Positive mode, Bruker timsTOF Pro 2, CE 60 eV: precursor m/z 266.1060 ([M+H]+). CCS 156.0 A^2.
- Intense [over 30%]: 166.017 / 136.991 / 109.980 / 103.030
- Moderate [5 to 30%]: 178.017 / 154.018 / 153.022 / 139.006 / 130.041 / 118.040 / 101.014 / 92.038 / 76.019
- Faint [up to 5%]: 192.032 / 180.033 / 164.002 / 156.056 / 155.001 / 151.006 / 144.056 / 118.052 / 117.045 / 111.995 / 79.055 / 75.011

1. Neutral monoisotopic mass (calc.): 265.0982
2. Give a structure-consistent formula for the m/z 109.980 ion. C5HClN+
3. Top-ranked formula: C13H16ClN3O
4. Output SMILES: COCC1CCN(c2ncc(C#N)cc2Cl)CC1
